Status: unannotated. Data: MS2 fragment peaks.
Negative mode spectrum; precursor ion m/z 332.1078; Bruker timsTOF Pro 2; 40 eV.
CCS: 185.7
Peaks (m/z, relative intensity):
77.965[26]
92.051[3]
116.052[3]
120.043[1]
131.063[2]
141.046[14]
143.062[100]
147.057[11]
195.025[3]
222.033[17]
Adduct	[M-H]-
Neutral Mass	333.1147
Fragments	222.033 C9H8N3O2S-, 143.062 C9H7N2-, 141.046 C9H5N2-, 77.965 NO2S-
Formula	C16H19N3O3S
Groups	alcohol; sulfonamide; benzene ring; pyrazole
Smiles	c1(S(=O)(=O)NC2CC(O)C23CCC3)cnn(-c2ccccc2)c1
Name	N-{3-hydroxyspiro[3.3]heptan-1-yl}-1-phenyl-1H-pyrazole-4-sulfonamide
